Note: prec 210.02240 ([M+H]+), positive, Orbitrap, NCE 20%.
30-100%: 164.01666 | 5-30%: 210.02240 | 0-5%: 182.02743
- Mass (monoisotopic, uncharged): 209.0147
- Suggest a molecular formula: C9H7NO3S
- Propose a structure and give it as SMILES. c1(-c2nc(CC(=O)O)cs2)ccco1
